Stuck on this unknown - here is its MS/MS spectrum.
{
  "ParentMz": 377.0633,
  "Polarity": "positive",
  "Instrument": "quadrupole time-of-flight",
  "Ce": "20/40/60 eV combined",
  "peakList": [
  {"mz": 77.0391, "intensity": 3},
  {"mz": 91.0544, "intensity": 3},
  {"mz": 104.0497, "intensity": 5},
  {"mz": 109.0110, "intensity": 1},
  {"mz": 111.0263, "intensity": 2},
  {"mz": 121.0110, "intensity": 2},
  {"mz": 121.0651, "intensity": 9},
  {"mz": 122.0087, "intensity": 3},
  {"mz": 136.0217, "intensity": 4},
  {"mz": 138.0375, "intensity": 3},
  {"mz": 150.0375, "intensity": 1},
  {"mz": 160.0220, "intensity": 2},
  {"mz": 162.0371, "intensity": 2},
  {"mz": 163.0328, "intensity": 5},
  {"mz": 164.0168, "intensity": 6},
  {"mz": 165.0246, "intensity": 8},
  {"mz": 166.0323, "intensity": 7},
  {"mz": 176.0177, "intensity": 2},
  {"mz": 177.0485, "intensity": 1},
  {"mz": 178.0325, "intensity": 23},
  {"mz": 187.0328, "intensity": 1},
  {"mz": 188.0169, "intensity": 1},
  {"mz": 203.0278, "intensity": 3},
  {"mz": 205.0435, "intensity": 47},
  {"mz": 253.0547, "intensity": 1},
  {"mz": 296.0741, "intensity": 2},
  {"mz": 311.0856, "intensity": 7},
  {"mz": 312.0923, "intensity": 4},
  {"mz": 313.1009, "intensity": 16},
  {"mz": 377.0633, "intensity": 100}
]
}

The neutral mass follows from [M+H]+ as 377.0633 - 1.0073 = 376.0560 Da.
At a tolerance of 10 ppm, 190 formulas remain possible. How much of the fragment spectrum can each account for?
C16H14FN4O2PS +0.3 ppm, 87%
C12H11F3N6O3S -1.4 ppm, 84%
C15H10F2N6O2S +1.7 ppm, 95%
C17H16N2O4S2 +2.3 ppm, 93%
Fragment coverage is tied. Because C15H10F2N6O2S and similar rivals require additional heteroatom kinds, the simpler C17H16N2O4S2 is chosen (+2.3 ppm; RDBE 11).
Taking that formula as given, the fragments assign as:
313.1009 C17H17N2O2S+, loss of sulfur dioxide (O2S)
312.0923 C17H16N2O2S+, loss of HO2S
311.0856 C17H15N2O2S+, loss of H2O2S
205.0435 C10H9N2OS+, loss of C7H8O3S
203.0278 C10H7N2OS+, loss of C7H10O3S
163.0328 C8H7N2S+, loss of C9H10O4S
121.0651 C8H9O+, loss of C9H8N2O3S2
Identified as COc1cccc(Cc2nc3sc4c(c3c(=O)[nH]2)CCS(=O)(=O)C4)c1 (molecular formula C17H16N2O4S2).
